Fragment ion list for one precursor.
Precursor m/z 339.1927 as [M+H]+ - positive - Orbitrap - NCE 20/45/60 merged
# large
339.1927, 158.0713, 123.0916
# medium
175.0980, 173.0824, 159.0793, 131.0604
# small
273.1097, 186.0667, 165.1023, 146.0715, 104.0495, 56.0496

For [M+H]+ the neutral molecule weighs 339.1927 - 1.0073 = 338.1854.
The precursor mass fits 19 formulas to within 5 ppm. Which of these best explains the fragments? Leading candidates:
C18H22N6O -0.3 ppm, 99%
C10H24ClFN10 -1.1 ppm, 51%
C18H30N2S2 +1.1 ppm, 59%
C15H23FN6O2 -3.6 ppm, 99%
C17H26N2O5 +3.7 ppm, 60%
Result: C18H22N6O (-0.3 ppm, RDBE 11). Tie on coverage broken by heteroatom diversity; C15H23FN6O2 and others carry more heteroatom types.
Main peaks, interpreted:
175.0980 C9H11N4+, loss of C9H12N2O
173.0824 C9H9N4+, loss of C9H14N2O
159.0793 C9H9N3+, loss of C9H14N3O
158.0713 C9H8N3+, loss of C9H15N3O
131.0604 C8H7N2+, loss of C10H16N4O
123.0916 C7H11N2+, loss of C11H12N4O
56.0496 C3H6N+, loss of C15H17N5O
Substructure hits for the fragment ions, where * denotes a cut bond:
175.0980 *NCc1ccc(-n2ccnc2)nc1
173.0824 *NCc1ccc(-n2ccnc2)nc1
159.0793 *Cc1ccc(-n2ccnc2)nc1
158.0713 *Cc1ccc(-n2ccnc2)nc1
Structure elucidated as Cc1nn(C)c(C)c1CCC(=O)NCc1ccc(-n2ccnc2)nc1; its formula is C18H22N6O.
